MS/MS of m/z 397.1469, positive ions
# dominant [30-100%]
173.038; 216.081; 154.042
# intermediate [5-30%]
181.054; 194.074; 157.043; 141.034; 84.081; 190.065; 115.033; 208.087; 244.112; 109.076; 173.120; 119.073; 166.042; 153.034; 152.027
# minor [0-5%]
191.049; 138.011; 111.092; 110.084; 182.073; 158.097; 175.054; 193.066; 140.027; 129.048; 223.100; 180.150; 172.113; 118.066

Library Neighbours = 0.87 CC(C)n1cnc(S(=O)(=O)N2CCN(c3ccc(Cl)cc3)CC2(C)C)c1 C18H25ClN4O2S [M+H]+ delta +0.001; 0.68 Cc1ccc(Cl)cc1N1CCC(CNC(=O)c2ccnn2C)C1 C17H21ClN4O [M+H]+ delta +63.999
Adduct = [M+H]+
Candidate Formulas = C15H26ClFN4O3S (-0.5 ppm), C18H25ClN4O2S (+2.4 ppm), C15H20F4N4O4 (-6.2 ppm), C11H26ClFN4O8 (-6.8 ppm), C19H20N6O2S (+7.0 ppm); 150 CHNOPSFCl formulas within 10 ppm
Formula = C18H25ClN4O2S
Fragments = 181.054 C7H9N4S+; 173.038 C6H9N2O2S+; 154.042 C8H9ClN+
Smiles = CCn1cc(S(=O)(=O)N2CCN(c3ccc(Cl)cc3)CC2(C)C)nc1C
Instrument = Bruker timsTOF Pro 2
Collision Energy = 40 eV
Ccs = 188.9
